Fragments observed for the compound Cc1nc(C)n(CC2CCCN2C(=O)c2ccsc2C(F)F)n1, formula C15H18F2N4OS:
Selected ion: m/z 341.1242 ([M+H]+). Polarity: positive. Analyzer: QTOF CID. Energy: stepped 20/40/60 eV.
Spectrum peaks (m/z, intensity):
mz,intensity,formula
112.986,21,C5H2FS+
132.992,229,C5H3F2S+
160.987,758,C6H3F2OS+
244.061,999,C11H12F2NOS+
321.119,35,C15H18FN4OS+
341.124,83,C15H19F2N4OS+
